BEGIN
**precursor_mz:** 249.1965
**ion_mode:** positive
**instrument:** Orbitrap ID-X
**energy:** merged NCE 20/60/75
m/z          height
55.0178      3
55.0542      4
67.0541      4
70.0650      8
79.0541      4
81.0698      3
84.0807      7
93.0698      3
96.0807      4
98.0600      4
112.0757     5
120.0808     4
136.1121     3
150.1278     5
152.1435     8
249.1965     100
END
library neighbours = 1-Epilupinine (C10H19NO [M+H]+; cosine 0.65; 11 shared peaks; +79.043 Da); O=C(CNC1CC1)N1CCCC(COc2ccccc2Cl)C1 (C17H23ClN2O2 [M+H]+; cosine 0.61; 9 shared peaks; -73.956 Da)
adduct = [M+H]+
neutral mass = 248.1889
formula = C15H24N2O
precursor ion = C15H25N2O+
diagnostic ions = 84.0807 = tetrahydropyridinium (piperidine type)
class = Matrine alkaloids
np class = Alkaloids; Lysine alkaloids
smiles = C1CCN2CCCC3CN4C(=O)CCCC4C1C32
main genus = Sophora
